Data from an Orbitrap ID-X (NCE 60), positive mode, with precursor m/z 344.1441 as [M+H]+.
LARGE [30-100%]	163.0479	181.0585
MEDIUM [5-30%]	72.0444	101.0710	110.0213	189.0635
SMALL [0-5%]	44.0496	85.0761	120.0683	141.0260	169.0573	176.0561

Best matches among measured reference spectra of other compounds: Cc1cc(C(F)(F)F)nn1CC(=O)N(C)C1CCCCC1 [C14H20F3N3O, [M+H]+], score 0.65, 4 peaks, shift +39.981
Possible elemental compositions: C13H16F3N7O (-0.1 ppm), C13H27FNO4PS (-4.1 ppm), C11H21F3N5O2P (-4.9 ppm); 29 CHNOPSFCl formulas within 5 ppm
Which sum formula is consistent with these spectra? C13H16F3N7O
Main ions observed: 163.0479 C6H6F3N2+; 141.0260 C6H3F2N2+; 101.0710 C4H9N2O+; 85.0761 C4H9N2+; 72.0444 C3H6NO+
Total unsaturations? 8
Compound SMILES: Cn1nc(Cn2cc(CN3CCNC(=O)C3)nn2)cc1C(F)(F)F
